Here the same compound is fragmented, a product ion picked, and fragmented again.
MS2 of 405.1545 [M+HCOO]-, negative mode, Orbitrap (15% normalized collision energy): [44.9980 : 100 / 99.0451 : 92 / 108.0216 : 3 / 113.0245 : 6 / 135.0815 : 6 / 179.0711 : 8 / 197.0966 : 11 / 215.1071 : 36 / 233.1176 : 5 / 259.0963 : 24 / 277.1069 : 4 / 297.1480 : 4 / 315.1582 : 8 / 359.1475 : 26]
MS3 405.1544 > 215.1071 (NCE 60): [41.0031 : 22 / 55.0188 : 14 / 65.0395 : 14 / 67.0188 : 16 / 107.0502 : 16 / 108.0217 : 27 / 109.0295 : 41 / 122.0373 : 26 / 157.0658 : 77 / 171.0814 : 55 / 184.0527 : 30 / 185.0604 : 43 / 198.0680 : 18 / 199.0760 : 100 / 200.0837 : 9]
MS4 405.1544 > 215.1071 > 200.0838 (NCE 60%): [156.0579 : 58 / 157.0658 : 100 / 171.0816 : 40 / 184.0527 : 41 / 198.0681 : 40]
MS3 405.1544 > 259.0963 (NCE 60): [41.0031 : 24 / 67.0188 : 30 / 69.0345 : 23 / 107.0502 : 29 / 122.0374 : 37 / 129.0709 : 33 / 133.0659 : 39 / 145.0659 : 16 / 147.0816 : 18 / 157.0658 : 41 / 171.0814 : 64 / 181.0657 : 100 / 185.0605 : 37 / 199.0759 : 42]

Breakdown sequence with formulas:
C21H25O8- -(C7H10O6)-> C14H15O2- -(CH3)-> C13H12O2-
C21H25O8- -(C6H10O4)-> C15H15O4-
Question: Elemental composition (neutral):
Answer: C20H24O6
Question: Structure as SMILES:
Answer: C=C1C(=O)OC2CC(C)=CC(=O)C=C(C)C(OC(=O)C(C)=CC)C(O)C12
